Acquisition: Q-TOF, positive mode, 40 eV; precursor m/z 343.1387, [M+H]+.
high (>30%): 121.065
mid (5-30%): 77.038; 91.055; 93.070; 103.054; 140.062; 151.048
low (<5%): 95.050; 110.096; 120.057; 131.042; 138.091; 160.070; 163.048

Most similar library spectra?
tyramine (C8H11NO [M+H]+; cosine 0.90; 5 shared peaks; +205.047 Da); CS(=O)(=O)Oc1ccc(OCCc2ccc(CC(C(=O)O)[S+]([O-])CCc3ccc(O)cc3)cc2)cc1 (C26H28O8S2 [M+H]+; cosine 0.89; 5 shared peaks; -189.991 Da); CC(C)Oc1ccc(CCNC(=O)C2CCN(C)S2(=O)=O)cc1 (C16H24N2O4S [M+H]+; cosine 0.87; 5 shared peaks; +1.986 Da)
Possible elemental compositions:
C17H26O3S2 (-2.7 ppm), C15H17F3N4O2 (+3.1 ppm), C13H28ClN2O2PS (+4.9 ppm), C18H16F2N4O (+6.4 ppm), C21H15FN4 (+9.8 ppm); 67 CHNOPSFCl formulas within 10 ppm
So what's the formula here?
C15H17F3N4O2
Structure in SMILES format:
FC(F)(F)c1nn(C)cc1CNC(=O)NC1CCCc2occc21
